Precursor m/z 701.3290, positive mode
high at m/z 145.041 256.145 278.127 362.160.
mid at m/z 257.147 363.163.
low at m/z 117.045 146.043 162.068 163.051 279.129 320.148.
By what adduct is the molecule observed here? [2M+Na]+
Candidate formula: C18H21N5O2
Formula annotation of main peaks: 362.160 C18H21N5NaO2+; 278.127 C15H17N3NaO+; 256.145 C15H18N3O+; 145.041 C8H5N2O+; 117.045 C7H5N2+
State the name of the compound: N-[1-(5-methyl-1,2,4-oxadiazol-3-yl)cycloheptyl]pyrrolo[1,2-c]pyrimidine-3-carboxamide
Proposed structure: Cc1nc(C2(NC(=O)c3cc4cccn4cn3)CCCCCC2)no1
Which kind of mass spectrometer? Bruker timsTOF Pro 2
Collision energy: 60 eV
CCS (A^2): 264.8
